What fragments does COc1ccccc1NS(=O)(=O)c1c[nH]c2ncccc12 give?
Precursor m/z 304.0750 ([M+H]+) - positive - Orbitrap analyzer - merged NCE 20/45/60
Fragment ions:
above 30% of base peak | 108.0440 [C6H6NO+], 118.0522 [C7H6N2+], 123.0676 [C7H9NO+], 304.0753 [C14H14N3O3S+]
5-30% | 67.0413, 94.0522, 133.0393, 181.0067 [C7H5N2O2S+]
